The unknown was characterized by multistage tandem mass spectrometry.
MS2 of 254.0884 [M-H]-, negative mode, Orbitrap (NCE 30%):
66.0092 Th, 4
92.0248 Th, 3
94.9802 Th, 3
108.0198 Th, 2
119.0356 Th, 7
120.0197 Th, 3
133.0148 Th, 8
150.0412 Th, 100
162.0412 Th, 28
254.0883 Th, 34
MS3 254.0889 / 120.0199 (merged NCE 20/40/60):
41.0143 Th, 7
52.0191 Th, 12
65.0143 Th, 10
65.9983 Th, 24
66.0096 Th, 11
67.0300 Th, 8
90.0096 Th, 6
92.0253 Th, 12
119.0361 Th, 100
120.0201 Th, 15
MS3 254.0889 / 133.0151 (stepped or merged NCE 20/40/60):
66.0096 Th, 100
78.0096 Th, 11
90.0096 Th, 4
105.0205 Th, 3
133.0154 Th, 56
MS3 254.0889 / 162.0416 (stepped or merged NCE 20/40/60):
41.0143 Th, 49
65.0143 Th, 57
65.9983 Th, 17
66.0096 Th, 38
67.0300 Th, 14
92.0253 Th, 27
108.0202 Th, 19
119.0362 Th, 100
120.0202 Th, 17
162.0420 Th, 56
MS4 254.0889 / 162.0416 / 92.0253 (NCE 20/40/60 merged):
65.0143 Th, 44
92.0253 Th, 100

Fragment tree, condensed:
C9H12N5O4-, minus C4H10N2O3 gives C5H2N3O-
C9H12N5O4-, minus C4H11NO3 gives C5HN4O-
C9H12N5O4-, minus C3H8O3 gives C6H4N5O-
1. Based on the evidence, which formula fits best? C9H13N5O4
2. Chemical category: Purines and purine derivatives
3. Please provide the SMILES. Nc1nc(=O)c2ncn(COC(CO)CO)c2[nH]1
4. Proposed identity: Ganciclovir
